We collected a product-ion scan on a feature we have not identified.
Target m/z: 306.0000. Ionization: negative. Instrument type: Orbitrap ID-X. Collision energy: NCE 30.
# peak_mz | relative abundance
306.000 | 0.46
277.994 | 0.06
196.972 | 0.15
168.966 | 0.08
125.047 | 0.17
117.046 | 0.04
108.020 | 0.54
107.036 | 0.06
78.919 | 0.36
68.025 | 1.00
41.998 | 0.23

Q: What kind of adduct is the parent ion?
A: [M-H]-
Q: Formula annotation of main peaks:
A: 196.972 C7H6BrN2-, 125.047 C4H5N4O-, 117.046 C7H5N2-, 108.020 C4H2N3O-, 107.036 C4H3N4-, 78.919 Br-, 68.025 C2H2N3-, 41.998 CNO-
Q: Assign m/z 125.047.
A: C4H5N4O-
Q: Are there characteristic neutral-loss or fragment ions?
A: 78.919 = bromide, 41.998 = cyanate
Q: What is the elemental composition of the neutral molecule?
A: C11H10BrN5O
Q: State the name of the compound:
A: N'-(3-bromobenzylidene)-2-(1H-1,2,4-triazol-1-yl)acetohydrazide
Q: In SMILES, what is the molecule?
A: Brc1cccc(C=NNC(=O)Cn2cncn2)c1
